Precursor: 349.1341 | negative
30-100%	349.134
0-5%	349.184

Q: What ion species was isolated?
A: [M-H]-
Q: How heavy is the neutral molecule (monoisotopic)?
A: 350.1413
Q: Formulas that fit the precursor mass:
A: C16H28ClO4P (0.0 ppm), C16H22N4O3S (+0.3 ppm), C16H20ClFN6 (-2.4 ppm), C11H17F3N8O2 (-3.7 ppm); 35 CHNOPSFCl formulas within 5 ppm
Q: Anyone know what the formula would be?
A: C16H22N4O3S
Q: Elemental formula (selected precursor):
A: C16H21N4O3S-
Q: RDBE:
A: 8
Q: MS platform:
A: Orbitrap ID-X
Q: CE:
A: 20% (normalized)
